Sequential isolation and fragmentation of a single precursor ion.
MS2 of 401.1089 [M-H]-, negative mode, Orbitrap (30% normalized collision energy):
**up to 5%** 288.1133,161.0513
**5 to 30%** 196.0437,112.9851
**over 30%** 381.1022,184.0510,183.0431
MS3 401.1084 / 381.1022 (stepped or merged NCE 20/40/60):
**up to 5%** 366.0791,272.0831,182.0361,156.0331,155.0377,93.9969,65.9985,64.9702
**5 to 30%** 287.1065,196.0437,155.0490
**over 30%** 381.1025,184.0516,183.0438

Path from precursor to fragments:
C19H18FN4O3S-, minus FH gives C19H17N4O3S-
Suggest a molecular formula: C19H19FN4O3S. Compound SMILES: CNS(=O)(=O)c1cccc(C(C)NC(=O)c2cn[nH]c2-c2ccccc2F)c1.
